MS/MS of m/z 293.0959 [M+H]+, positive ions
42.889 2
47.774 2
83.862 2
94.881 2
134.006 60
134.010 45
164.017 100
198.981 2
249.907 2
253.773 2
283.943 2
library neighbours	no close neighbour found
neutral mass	292.0882
candidate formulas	C12H10F2N6O (+0.7 ppm), C14H16N2O3S (+1.6 ppm), C12H21O4PS (-4.1 ppm), C8H18F2N2O5S (-6.3 ppm), C12H13FN6S (-6.9 ppm); 48 CHNOPSFCl formulas within 10 ppm
formula	C14H16N2O3S
precursor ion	C14H17N2O3S+
groups	amide, pyridine, thiophene
smiles	O=C(Cn1ccc2sccc2c1=O)NC1CCOCC1
instrument	Bruker timsTOF Pro 2
collision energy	40 eV
ccs	163.1
